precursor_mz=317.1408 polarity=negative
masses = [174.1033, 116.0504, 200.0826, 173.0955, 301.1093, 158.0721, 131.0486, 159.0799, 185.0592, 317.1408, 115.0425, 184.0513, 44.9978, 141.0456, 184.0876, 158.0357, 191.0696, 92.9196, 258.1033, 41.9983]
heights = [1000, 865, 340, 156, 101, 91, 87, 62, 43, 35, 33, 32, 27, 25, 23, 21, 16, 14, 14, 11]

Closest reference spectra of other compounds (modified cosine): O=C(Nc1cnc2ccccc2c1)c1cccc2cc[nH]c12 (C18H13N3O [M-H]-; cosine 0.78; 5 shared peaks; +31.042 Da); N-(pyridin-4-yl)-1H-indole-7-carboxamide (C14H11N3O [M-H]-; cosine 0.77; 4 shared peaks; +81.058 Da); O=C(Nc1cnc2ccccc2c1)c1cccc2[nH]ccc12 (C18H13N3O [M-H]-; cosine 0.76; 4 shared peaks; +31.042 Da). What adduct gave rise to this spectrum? [M-H]-. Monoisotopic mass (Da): 318.1481. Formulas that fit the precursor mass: C19H18N4O (0.0 ppm), C19H26S2 (+1.5 ppm), C10H24ClFN4O4 (+3.3 ppm); 21 CHNOPSFCl formulas within 5 ppm. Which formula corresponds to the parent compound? C19H18N4O. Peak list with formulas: 301.1093 C18H13N4O-; 200.0826 C11H10N3O-; 174.1033 C10H12N3-; 173.0955 C10H11N3-; 116.0504 C8H6N-. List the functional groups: amide; benzene ring; indole; imidazole. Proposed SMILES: CC(C)c1nc2ccc(NC(=O)c3cccc4[nH]ccc34)cc2[nH]1. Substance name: EiM08-38465. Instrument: Orbitrap ID-X. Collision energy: 60% (normalized).
